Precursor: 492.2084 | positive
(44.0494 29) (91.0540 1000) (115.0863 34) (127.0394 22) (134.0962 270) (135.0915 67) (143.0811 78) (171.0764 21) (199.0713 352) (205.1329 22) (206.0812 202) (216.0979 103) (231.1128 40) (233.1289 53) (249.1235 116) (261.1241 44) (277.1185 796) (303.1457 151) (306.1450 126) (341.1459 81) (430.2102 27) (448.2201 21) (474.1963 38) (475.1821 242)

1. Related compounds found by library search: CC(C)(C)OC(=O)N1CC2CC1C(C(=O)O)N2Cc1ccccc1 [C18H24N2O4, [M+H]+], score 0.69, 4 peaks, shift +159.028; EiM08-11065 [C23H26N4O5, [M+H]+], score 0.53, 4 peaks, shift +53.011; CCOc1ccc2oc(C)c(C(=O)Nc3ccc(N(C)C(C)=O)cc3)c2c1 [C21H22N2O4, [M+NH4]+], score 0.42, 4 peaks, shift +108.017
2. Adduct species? [M+H]+
3. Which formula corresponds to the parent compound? C22H29N5O8
4. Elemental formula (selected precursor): C22H30N5O8+
5. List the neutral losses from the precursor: H3N (ammonia) to 475.1821
6. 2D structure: C(=O)(C=CC(=O)OCC)N(CC(N)=O)NC(=O)C(C)NC(=O)C(C)NC(=O)OCc1ccccc1
7. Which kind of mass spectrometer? Orbitrap ID-X
8. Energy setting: 15% (normalized)
